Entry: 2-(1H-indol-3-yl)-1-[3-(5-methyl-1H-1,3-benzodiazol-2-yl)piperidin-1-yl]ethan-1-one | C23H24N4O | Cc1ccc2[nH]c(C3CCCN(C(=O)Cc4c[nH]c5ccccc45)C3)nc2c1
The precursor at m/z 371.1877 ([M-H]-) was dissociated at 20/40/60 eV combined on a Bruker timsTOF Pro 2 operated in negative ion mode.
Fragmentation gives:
strong (>30%): 214.1351 [C13H16N3-]
medium (5-30%): 145.0775 [C9H9N2-] 157.0775 [C10H9N2-] 371.1880 [C23H23N4O-]
weak (<5%): 144.0693 [C9H8N2-] 156.0460 [C10H6NO-]
